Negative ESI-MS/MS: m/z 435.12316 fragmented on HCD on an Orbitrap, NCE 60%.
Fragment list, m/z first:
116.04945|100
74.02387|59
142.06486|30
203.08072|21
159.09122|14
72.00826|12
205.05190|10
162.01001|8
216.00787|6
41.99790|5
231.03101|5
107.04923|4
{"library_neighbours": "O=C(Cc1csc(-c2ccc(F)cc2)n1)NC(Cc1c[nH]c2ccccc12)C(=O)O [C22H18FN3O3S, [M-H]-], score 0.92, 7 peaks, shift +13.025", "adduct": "[M-H]-", "formula": "C23H21ClN4O3", "smiles": "Cc1[nH]nc(-c2ccc(Cl)cc2)c1CC(=O)NC(Cc1c[nH]c2ccccc12)C(=O)O"}
